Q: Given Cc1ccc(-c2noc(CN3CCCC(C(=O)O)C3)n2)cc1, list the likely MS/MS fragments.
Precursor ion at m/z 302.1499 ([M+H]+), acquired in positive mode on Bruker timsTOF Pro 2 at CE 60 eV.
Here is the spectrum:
strong (>30%): 99.044 142.087
medium (5-30%): 71.049 81.033 84.081 96.081 114.092 124.076
